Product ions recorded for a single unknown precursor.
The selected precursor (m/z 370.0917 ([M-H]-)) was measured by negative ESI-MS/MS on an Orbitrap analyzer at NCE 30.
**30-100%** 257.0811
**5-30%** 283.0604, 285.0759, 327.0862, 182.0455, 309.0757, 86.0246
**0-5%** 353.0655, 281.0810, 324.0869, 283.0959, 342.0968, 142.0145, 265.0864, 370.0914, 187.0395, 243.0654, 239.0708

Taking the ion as [M-H]-, the neutral mass is 370.0917 + 1.0073 = 371.0990 Da.
For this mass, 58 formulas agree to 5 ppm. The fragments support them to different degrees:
C13H18N5O6P -1.3 ppm, 85%
C14H18ClN5O5 -1.8 ppm, 99%
C19H17NO7 -4.1 ppm, 99%
Candidate C19H17NO7 preferred (-4.1 ppm, RDBE 12); candidates such as C14H18ClN5O5 achieve the same coverage only with more heteroatom kinds.
Interpretation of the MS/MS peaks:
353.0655 C19H13O7-, loss of ammonia (H3N)
327.0862 C18H15O6-, loss of isocyanic acid (CHNO)
309.0757 C18H13O5-, loss of CH3NO2
285.0759 C16H13O5-, loss of C3H3NO2
283.0604 C16H11O5-, loss of C3H5NO2
281.0810 C17H13O4-, loss of C2H3NO3
257.0811 C15H13O4-, loss of C4H3NO3
182.0455 C8H8NO4-, loss of C11H8O3
86.0246 C3H4NO2-, loss of C16H12O5
Fragment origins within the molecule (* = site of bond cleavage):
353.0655 *C(=O)C1=C(O)C2(O)C(=O)C3=C(O)c4c(O)cccc4CC3CC2CC1=O
327.0862 *C1=C(O)C2(O)C(=O)C3=C(O)c4c(O)cccc4CC3CC2CC1=O
285.0759 *C(=O)CC1CC2Cc3cccc(O)c3C(O)=C2C(=O)C1(*)O
283.0604 *C(=O)CC1CC2Cc3cccc(O)c3C(O)=C2C(=O)C1(*)O
What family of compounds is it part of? Phenylpropanoids and polyketides > Tetracyclines
Answer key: Incyclinide (C19H17NO7); SMILES NC(=O)C1=C(O)C2(O)C(=O)C3=C(O)c4c(O)cccc4CC3CC2CC1=O
